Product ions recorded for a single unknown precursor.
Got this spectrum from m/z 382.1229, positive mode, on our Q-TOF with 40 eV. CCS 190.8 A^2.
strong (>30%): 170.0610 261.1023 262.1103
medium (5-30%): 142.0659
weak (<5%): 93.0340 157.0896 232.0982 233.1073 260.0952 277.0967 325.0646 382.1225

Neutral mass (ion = [M+H]+): 382.1229 - 1.0073 = 381.1156 Da.
Of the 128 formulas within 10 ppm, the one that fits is C20H19N3O3S (+2.4 ppm, RDBE 13).
Diagnostic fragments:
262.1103 C17H14N2O+, loss of C3H6NO2S
261.1023 C17H13N2O+, loss of C3H7NO2S
233.1073 C16H13N2+, loss of C4H7NO3S
170.0610 C11H8NO+, loss of C9H12N2O2S
142.0659 C10H8N+, loss of C10H12N2O3S
Note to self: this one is Cc1cc(C(=O)Nc2ccc(S(=O)(=O)NC3CC3)cc2)c2ccccc2n1, C20H19N3O3S.
